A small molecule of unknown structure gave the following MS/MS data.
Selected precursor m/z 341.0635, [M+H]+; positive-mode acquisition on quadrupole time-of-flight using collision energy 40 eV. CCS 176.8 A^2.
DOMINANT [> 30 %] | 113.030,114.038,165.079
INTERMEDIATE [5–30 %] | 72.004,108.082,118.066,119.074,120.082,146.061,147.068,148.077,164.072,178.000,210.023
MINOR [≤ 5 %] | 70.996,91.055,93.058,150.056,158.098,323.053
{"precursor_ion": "C14H17N2O4S2+", "formula": "C14H16N2O4S2", "rdbe": "8", "groups": "carboxylic acid; aniline nitrogen; sulfonamide; benzene ring; thiazole", "smiles": "Cc1nc(C)c(S(=O)(=O)Nc2ccc(C(=O)O)c(C)c2C)s1"}
